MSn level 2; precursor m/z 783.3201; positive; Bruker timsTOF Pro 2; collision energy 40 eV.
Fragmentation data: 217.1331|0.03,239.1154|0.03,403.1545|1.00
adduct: [2M+Na]+
neutral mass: 380.1649
formula: C21H21FN4O2
groups: amide; tertiary amine; benzene ring; piperidine; aryl fluoride
smiles: O=C(Nc1ccccc1)C1CCCN(Cc2nc(-c3ccc(F)cc3)no2)C1
name: 1-{[3-(4-fluorophenyl)-1,2,4-oxadiazol-5-yl]methyl}-N-phenylpiperidine-3-carboxamide
